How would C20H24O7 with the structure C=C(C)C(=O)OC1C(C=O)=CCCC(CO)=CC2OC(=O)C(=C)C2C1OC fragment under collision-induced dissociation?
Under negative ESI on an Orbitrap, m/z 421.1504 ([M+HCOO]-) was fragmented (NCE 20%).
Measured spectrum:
44.998:100
85.029:20
155.086:3
183.081:3
199.075:2
213.092:6
215.107:5
227.071:7
245.117:3
257.081:12
259.096:16
289.107:13
